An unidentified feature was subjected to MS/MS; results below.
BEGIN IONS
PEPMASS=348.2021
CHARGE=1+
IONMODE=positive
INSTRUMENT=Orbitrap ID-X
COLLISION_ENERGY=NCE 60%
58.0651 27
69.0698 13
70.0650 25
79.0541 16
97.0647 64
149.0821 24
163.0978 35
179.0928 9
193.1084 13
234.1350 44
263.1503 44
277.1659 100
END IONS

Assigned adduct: [M+H]+. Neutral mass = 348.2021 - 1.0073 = 347.1948 Da.
The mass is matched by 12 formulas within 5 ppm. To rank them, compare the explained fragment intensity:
C17H25N5O3 -2.6 ppm, 100%
C11H26N9O2P +0.3 ppm, 89%
C15H24F3N5O +4.4 ppm, 89%
C17H25N5O3 was retained as the molecular formula: -2.6 ppm, RDBE 8, best fragment agreement.
Fragment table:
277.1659 C14H21N4O2+, loss of C3H5NO
263.1503 C13H19N4O2+, loss of C4H7NO
234.1350 C11H16N5O+, loss of C6H10O2
163.0978 C8H11N4+, loss of C9H15NO3
97.0647 C6H9O+, loss of C11H17N5O2
Fragment-to-structure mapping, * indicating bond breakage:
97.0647 *CC1(*)CCCOC1
It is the C17H25N5O3 compound drawn as CN1CCN(c2cc(N3CCOC4(CCCOC4)C3)ncn2)CC1=O.
